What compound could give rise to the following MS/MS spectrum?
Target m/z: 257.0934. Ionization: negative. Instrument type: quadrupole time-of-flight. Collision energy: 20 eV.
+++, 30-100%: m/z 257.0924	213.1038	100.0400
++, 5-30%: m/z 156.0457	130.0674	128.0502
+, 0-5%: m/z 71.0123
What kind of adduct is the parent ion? [M-H]-. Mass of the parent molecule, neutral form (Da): 258.1004. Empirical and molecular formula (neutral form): C14H14N2O3. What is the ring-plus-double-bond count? 9. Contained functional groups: carboxylic acid; amide; benzene ring; indole. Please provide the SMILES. O=C(O)C1CN(C(=O)Cc2c[nH]c3ccccc23)C1. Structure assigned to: 1-[2-(1H-indol-3-yl)acetyl]azetidine-3-carboxylic acid.
